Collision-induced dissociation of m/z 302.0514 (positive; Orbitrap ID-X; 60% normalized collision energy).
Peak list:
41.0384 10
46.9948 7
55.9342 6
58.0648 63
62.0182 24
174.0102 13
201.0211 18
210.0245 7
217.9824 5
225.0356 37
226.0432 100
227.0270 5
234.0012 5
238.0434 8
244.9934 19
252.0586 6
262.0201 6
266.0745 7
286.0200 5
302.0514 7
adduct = [M+H]+
formula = C15H12ClN3S
smiles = Clc1ccccc1-c1csc2ncnc(NC3CC3)c12
